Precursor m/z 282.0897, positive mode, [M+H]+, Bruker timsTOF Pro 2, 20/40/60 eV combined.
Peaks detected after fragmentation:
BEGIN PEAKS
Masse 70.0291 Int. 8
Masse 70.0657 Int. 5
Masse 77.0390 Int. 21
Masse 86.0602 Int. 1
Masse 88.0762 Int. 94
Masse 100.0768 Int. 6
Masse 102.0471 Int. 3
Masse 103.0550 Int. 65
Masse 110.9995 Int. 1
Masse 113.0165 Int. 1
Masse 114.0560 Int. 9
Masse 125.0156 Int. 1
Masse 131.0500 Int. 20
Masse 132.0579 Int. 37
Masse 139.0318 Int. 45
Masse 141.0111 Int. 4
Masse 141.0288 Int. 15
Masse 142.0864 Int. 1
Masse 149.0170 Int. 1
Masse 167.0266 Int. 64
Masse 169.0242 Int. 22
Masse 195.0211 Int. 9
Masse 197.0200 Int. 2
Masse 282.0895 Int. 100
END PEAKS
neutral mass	281.0819
precursor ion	C14H17ClNO3+
fragments	195.0211 C10H8ClO2+, 167.0266 C9H8ClO+, 139.0318 C8H8Cl+, 131.0500 C9H7O+, 114.0560 C5H8NO2+, 103.0550 C8H7+, 88.0762 C4H10NO+, 77.0390 C6H5+
neutral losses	C4H9NO (morpholine) to 195.0211
diagnostic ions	100.0768 = methylene-morpholinium; 77.0390 = phenyl
formula	C14H16ClNO3
rdbe	7
groups	amide; benzene ring; morpholine; aryl chloride
smiles	O=C(C1COc2ccc(Cl)cc2C1)N1CCOCC1
